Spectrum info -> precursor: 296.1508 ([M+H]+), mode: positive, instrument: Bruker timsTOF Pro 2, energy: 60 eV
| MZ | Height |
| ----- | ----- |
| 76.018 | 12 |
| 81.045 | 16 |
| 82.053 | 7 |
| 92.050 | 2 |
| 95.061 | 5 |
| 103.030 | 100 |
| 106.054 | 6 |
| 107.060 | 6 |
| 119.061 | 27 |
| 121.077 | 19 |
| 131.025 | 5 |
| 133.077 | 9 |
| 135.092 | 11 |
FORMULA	C16H17N5O
SMILES	CN(CC1CCc2nccn2C1)C(=O)c1ccc(C#N)cn1
